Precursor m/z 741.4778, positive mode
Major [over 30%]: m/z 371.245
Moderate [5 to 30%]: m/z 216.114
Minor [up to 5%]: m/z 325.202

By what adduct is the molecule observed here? [2M+H]+. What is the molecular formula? C21H30N4O2. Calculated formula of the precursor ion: C42H61N8O4+. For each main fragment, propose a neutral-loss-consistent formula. 371.245 C21H31N4O2+, 216.114 C12H14N3O+. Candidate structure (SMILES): CCOC1CC2(CCN(C(=O)c3cnc4c(c3)c(C(C)(C)C)nn4C)C2)C1. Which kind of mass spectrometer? Bruker timsTOF Pro 2. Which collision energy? stepped 20/40/60 eV. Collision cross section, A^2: 284.7.
